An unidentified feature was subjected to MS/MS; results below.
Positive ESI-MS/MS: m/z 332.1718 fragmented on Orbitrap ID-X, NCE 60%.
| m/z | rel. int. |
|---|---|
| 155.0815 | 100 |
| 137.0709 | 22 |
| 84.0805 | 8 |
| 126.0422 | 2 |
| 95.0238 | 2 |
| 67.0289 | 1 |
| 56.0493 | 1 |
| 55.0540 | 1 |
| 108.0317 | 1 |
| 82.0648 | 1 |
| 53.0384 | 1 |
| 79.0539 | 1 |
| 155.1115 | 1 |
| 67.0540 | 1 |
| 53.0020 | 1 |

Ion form [M+H]+; neutral M computed as 332.1718 - 1.0073 = 331.1645.
Only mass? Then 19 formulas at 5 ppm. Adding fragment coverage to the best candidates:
C16H21N5O3 +0.3 ppm, 100%
C13H22FN5O4 -3.2 ppm, 100%
C10H22N9O2P +3.4 ppm, 100%
C14H26N3O4P -4.7 ppm, 100%
Tie-break: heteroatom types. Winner C16H21N5O3 (+0.3 ppm, RDBE 9); runner-up C13H22FN5O4 needs more element kinds.
Peak-by-peak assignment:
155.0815 C7H11N2O2+, loss of C9H11N3O
137.0709 C7H9N2O+, loss of C9H13N3O2
84.0805 C5H10N+, loss of C11H12N4O3; tetrahydropyridinium (piperidine type)
Explained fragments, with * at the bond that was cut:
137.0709 *C(=O)c1cc(CCC)[nH]n1
84.0805 *C1CCN(*)CC1
Everything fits CCCc1cc(C(=O)N2CCC(n3cc(C(=O)O)cn3)CC2)n[nH]1, a C16H21N5O3 molecule.
